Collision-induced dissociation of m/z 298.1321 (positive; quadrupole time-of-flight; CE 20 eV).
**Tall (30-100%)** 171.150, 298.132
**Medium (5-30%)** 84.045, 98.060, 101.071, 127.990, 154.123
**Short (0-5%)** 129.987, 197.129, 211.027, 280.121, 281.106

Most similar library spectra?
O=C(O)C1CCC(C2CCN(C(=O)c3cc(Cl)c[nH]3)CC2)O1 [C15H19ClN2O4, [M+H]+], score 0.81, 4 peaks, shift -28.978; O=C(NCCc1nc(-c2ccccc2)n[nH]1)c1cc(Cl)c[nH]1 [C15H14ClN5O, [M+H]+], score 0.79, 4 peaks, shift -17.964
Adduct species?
[M+H]+
Formula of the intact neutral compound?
C14H20ClN3O2
Fragmentation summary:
171.150 C9H19N2O+, 154.123 C9H16NO+, 84.045 C4H6NO+
Write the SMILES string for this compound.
CC(C)(C)C1NC(=O)CCC1NC(=O)c1cc(Cl)c[nH]1
